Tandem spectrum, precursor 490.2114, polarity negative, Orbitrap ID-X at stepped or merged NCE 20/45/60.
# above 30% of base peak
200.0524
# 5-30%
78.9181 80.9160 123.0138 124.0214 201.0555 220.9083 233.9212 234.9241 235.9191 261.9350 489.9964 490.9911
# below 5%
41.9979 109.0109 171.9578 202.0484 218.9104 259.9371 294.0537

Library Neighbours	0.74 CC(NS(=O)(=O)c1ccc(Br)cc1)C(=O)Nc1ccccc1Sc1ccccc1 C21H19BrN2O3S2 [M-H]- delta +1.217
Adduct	[M-H]-
Neutral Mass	491.2202
Formula	C23H33N5O5S
Diagnostic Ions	41.9979 = cyanate
Class	Benzenesulfonamides
Smiles	CC(CCNC(=O)c1nnc(-c2ccc(S(=O)(=O)N3CCOCC3)cc2)o1)N1CCCCCC1
Name	N-[3-(AZEPAN-1-YL)BUTYL]-5-[4-(MORPHOLINE-4-SULFONYL)PHENYL]-1,3,4-OXADIAZOLE-2-CARBOXAMIDE
